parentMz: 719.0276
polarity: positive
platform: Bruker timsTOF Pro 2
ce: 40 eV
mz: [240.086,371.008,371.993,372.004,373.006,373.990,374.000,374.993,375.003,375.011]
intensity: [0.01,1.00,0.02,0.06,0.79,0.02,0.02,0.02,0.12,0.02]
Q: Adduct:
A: [2M+Na]+
Q: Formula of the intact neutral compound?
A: C15H10Cl2N4O2
